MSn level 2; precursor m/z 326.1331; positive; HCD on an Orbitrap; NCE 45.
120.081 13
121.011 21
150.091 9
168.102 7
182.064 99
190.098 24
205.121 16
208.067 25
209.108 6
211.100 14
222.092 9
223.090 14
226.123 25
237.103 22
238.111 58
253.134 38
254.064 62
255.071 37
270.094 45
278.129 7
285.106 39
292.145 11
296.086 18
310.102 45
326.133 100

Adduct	[M+H]+
Neutral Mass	325.1249
Candidate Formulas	C18H19N3OS (+2.9 ppm), C14H19N3O6 (-4.8 ppm), C10H23N5O3S2 (+4.9 ppm); 23 CHNOPSFCl formulas within 5 ppm
Formula	C18H19N3OS
Fragments	310.102 C17H16N3OS+, 296.086 C16H14N3OS+, 120.081 C8H10N+
Smiles	CNc1nc(-c2ccccc2)c(-c2ncc(C)c(OC)c2C)s1
Name	N-[5-(4-methoxy-3,5-dimethyl-2-pyridinyl)-4-phenyl-1,3-thiazol-2-yl]-N-methylamine
